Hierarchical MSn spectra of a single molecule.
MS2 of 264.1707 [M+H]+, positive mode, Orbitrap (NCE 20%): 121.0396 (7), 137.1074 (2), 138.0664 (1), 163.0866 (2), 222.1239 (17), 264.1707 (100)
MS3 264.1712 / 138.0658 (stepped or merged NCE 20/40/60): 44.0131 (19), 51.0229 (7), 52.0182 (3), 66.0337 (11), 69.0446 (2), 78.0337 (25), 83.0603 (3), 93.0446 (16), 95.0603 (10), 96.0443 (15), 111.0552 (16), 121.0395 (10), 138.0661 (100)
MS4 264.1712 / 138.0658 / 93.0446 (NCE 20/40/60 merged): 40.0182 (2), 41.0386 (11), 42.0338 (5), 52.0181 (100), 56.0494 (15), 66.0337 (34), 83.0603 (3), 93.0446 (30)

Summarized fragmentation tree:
C14H22N3O2+, minus C8H14O gives C6H8N3O+, minus CH3NO gives C5H5N2+
1. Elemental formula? C14H21N3O2
2. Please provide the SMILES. CC(C)Nc1ccc(C(=O)NC2(C)CCOC2)cn1
3. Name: N-(3-methyloxolan-3-yl)-6-[(propan-2-yl)amino]pyridine-3-carboxamide
